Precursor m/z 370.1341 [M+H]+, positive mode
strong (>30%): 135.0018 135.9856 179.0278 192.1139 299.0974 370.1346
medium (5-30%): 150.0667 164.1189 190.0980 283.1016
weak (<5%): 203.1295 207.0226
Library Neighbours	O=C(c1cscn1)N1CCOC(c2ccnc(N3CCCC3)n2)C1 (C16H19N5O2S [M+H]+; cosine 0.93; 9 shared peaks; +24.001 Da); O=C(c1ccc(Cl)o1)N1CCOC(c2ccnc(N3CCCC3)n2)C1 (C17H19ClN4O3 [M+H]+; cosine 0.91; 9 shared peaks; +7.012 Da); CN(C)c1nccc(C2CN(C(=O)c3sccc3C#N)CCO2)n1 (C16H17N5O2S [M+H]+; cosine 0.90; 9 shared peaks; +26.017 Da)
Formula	C18H19N5O2S
Smiles	N#Cc1ccsc1C(=O)N1CCOC(c2ccnc(N3CCCC3)n2)C1
Name	2-{2-[2-(pyrrolidin-1-yl)pyrimidin-4-yl]morpholine-4-carbonyl}thiophene-3-carbonitrile
Instrument	Bruker timsTOF Pro 2
Collision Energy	40 eV
Ccs	176.6
